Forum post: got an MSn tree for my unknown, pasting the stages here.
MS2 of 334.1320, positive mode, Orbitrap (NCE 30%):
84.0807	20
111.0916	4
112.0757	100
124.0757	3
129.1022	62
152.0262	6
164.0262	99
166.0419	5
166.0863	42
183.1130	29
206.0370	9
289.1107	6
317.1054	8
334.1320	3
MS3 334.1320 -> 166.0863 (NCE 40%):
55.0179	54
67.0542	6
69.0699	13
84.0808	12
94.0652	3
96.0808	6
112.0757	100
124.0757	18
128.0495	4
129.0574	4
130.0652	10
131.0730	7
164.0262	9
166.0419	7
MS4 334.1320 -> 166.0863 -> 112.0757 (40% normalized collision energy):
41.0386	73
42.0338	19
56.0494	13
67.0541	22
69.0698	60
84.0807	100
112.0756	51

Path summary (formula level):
C17H21ClN3O2+ -(C8H9ClN2)-> C9H12NO2+ -(C3H2O)-> C6H10NO+
Which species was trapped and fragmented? [M+H]+. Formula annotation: C17H20ClN3O2. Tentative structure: NC(=O)C1CCCN(C(=O)CCn2ccc3cc(Cl)ccc32)C1.
